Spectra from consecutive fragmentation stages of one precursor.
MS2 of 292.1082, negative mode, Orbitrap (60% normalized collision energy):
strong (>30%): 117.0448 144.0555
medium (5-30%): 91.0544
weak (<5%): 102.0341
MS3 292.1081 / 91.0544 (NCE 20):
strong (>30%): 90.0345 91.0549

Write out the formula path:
C17H14N3O2-, minus C10H7N3O2 gives C7H7-
ADDUCT	[M-H]-
FORMULA	C17H15N3O2
SMILES	O=C(O)C(Cc1ccccc1)Nc1ncnc2ccccc12
